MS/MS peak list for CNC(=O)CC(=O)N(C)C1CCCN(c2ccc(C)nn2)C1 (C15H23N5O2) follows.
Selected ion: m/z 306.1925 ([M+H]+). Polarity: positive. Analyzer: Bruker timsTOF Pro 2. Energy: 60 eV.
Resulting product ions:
mz:148.088 | intensity:100 | label:C8H10N3+; mz:122.072 | intensity:96 | label:C6H8N3+; mz:176.119 | intensity:85 | label:C10H14N3+; mz:134.072 | intensity:60 | label:C7H8N3+; mz:95.061 | intensity:27 | label:C5H7N2+; mz:93.045 | intensity:22 | label:C5H5N2+; mz:107.061 | intensity:19 | label:C6H7N2+; mz:110.072 | intensity:15 | label:C5H8N3+; mz:121.076 | intensity:14 | label:C7H9N2+; mz:80.050 | intensity:13 | label:C5H6N+; mz:106.053 | intensity:9 | label:C6H6N2+; mz:94.053 | intensity:9 | label:C5H6N2+
